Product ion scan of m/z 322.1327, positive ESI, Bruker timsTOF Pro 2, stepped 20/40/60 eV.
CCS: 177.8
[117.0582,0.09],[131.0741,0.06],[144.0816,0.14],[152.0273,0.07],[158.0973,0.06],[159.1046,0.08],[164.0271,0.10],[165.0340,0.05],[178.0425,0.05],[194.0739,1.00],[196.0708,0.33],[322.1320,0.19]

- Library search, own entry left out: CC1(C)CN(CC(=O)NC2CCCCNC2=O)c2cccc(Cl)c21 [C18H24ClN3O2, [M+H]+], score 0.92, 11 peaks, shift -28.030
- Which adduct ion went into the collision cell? [M+H]+
- Formula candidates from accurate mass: C8H18F3N5O5 (-1.8 ppm), C8H22Cl2FN7O (+2.3 ppm), C16H20ClN3O2 (+3.2 ppm), C10H20F4N3O2P (+7.8 ppm), C21H20ClN (-9.4 ppm); 44 CHNOPSFCl formulas within 10 ppm
- So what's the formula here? C16H20ClN3O2
- For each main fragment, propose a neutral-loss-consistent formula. 194.0739 C11H13ClN+, 164.0271 C9H7ClN+, 159.1046 C11H13N+, 158.0973 C11H12N+, 152.0273 C8H7ClN+, 144.0816 C10H10N+, 131.0741 C9H9N+, 117.0582 C8H7N+
- Name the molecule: 4-[2-(4-chloro-3,3-dimethyl-2,3-dihydro-1H-indol-1-yl)acetyl]piperazin-2-one
- Canonical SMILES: CC1(C)CN(CC(=O)N2CCNC(=O)C2)c2cccc(Cl)c21
